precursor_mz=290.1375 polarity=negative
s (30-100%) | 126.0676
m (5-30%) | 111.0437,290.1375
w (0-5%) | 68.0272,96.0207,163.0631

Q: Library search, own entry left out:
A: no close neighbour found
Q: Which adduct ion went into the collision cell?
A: [M-H]-
Q: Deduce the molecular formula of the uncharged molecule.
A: C12H17N7O2
Q: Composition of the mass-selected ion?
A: C12H16N7O2-
Q: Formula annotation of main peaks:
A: 163.0631 C7H7N4O-, 126.0676 C5H8N3O-
Q: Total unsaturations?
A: 8
Q: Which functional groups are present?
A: methoxy; urea; pyrazole
Q: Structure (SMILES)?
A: COc1cc(NC(=O)NC2CCCn3ncnc32)n(C)n1
Q: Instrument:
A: Bruker timsTOF Pro 2
Q: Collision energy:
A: 20 eV
Q: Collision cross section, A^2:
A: 174.4
